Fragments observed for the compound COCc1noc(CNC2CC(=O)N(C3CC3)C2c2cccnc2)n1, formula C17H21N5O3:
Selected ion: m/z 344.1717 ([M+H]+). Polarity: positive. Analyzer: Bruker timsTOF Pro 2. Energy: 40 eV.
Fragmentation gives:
117.0585 360 C8H7N+
118.0659 949 C8H8N+
145.0771 815 C9H9N2+
147.0927 529 C9H11N2+
159.0926 346 C10H11N2+
173.0715 367 C10H9N2O+
173.1085 999 C11H13N2+
201.1031 906 C12H13N2O+
